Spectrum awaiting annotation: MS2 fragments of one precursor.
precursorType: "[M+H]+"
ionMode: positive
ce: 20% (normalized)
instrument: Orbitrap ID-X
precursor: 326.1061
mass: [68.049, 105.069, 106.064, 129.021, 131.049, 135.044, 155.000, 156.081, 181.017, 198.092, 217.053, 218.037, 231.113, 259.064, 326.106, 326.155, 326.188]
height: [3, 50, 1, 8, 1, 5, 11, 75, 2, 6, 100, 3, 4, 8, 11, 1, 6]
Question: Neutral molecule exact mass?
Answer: 325.0982
Question: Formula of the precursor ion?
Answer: C18H17ClN3O+
Question: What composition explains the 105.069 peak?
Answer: C8H9+
Question: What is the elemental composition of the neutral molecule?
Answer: C18H16ClN3O
Question: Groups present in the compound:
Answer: amide; benzene ring; pyridine; aryl chloride
Question: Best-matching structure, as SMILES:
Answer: O=C(CC(c1ccccc1)n1cccc1)Nc1ccc(Cl)nc1
Question: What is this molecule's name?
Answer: EiM08-39230
